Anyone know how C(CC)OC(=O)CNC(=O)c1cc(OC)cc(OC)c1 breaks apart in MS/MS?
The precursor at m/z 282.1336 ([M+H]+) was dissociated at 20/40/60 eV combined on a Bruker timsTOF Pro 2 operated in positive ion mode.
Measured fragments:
m/z,RelativeIntensity (%)
77.039,19
79.018,15
94.042,7
107.014,16
107.050,7
109.066,2
122.037,44
137.061,26
165.055,100
Collision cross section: 169.3
